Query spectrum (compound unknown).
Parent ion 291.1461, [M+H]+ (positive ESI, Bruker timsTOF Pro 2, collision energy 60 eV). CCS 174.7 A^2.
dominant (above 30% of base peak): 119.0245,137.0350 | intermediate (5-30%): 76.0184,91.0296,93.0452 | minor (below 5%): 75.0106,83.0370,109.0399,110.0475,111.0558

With [M+H]+ as the ion type, we get M = 291.1461 - 1.0073 = 290.1388.
Of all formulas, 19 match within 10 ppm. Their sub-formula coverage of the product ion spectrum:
C14H18N4O3 +3.2 ppm, 100%
C12H15FN8 -5.3 ppm, 80%
C14H18F4N2 -6.2 ppm, 76%
C8H19N8O2P +6.8 ppm, 44%
Discriminating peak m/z 137.0350: C14H18N4O3 explains as C6H5N2O2+; C12H15FN8 has no candidate.
Fragment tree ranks C14H18N4O3 first (+3.2 ppm, RDBE 8).
Interpreting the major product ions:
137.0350 C6H5N2O2+, loss of C8H14N2O
119.0245 C6H3N2O+, loss of C8H16N2O2
93.0452 C5H5N2+, loss of C9H14N2O3
91.0296 C5H3N2+, loss of C9H16N2O3
76.0184 C5H2N+, loss of C9H17N3O3
Identification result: 1-(6-ethoxypyridin-3-yl)-3-(5-ethyl-3-methyl-1,2-oxazol-4-yl)urea (C14H18N4O3) with SMILES CCOc1ccc(NC(=O)Nc2c(C)noc2CC)cn1.
